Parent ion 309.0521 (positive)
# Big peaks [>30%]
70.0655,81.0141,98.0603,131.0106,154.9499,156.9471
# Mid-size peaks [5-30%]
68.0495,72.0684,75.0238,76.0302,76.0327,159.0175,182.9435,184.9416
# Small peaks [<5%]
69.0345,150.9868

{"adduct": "[M+H]+", "formula": "C11H11F3N2O3S", "smiles": "CN1CC(NS(=O)(=O)c2cc(F)c(F)c(F)c2)CC1=O", "name": "3,4,5-trifluoro-N-(1-methyl-5-oxopyrrolidin-3-yl)benzene-1-sulfonamide", "instrument": "Bruker timsTOF Pro 2", "collision_energy": "60 eV", "ccs": "161.6"}
